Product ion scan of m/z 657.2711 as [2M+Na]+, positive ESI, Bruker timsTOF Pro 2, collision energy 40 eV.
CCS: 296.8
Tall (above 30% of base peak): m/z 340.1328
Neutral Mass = 317.1427
Formula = C18H20FNO3
